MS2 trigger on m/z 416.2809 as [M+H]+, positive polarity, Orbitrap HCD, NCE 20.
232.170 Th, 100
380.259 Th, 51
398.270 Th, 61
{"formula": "C25H37NO4", "class": "Benzene and substituted derivatives / Benzyl alcohols", "smiles": "OCc1cc(C(O)CNCCCCCCOCCCCc2ccccc2)ccc1O", "name": "salmeterol"}
